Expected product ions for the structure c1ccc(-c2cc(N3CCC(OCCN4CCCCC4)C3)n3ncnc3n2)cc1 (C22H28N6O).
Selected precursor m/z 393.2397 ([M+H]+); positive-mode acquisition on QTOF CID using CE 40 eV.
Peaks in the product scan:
mz,intensity,formula
112.1128,29,C7H14N+
130.1235,2,C7H16NO+
171.0679,3,C9H7N4+
197.0832,7,C11H9N4+
224.0945,3,C12H10N5+
264.1258,100,C15H14N5+
282.1361,4,C15H16N5O+
393.2413,25,C22H29N6O+
Collision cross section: 194.4
